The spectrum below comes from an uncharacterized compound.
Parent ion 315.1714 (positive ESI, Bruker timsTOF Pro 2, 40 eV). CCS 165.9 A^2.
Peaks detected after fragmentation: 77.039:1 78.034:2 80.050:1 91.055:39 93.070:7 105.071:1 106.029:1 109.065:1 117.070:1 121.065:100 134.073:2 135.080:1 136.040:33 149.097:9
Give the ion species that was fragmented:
[M+H]+
What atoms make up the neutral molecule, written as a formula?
C18H22N2O3
Can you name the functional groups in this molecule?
amide; methoxy; benzene ring; pyridine
Please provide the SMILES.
COc1ccccc1CC(C)N(C)C(=O)c1cccnc1OC
